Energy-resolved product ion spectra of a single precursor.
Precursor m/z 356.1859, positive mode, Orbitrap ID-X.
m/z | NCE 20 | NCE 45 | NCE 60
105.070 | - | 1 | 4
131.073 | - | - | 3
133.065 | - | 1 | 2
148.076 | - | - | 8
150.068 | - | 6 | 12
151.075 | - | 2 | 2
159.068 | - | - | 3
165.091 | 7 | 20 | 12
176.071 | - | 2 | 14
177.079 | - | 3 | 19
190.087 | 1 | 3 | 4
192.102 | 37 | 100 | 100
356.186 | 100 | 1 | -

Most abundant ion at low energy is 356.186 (C21H26NO4+); at high energy it is 192.102 (C11H14NO2+).
ADDUCT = [M+H]+
FRAGMENTS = 192.102 C11H14NO2+; 177.079 C10H11NO2+; 176.071 C10H10NO2+; 165.091 C10H13O2+; 150.068 C9H10O2+
FORMULA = C21H25NO4
CLASS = Protoberberine alkaloids and derivatives
NAME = Rotundine
SMILES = COc1cc2c(cc1OC)C1Cc3ccc(OC)c(OC)c3CN1CC2
